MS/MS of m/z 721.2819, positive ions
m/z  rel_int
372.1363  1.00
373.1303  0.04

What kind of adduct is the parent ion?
[2M+Na]+
Molecular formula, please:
C17H23N3O3S
What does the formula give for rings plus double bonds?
8
Instrument:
Bruker timsTOF Pro 2
Which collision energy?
40 eV
CCS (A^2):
272.8
